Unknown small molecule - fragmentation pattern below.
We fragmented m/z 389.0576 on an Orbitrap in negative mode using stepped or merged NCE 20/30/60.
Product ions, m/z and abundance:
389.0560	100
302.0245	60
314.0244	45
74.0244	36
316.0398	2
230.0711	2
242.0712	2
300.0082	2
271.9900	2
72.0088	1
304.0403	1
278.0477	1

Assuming [M-H]-, what neutral mass results? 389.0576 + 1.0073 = 390.0649 Da.
At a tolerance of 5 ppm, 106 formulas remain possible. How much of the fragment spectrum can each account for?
C17H16ClN4O3P +0.1 ppm, 98%
C12H21F2N2O4PS2 +0.1 ppm, 99%
C18H16Cl2N4O2 -0.4 ppm, 98%
C9H11F5N8O2S +0.8 ppm, 100%
C10H20Cl2N6O4S +1.3 ppm, 99%
The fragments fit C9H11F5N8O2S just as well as C18H16Cl2N4O2, but the true formula is C18H16Cl2N4O2 (-0.4 ppm, RDBE 12).
Top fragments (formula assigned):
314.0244 C16H10Cl2N3-, loss of C2H5NO2
302.0245 C15H10Cl2N3-, loss of C3H5NO2
74.0244 C2H4NO2-, loss of C16H11Cl2N3
Assigned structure Nc1ccc(-c2cc(Cl)c(Cl)c3[nH]c4c(c23)CN(C(=O)CO)CC4)cn1; molecular formula C18H16Cl2N4O2.
